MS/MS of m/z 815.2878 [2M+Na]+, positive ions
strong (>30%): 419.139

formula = C22H21FN2O4
instrument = Bruker timsTOF Pro 2
collision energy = 60 eV
ccs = 280.8
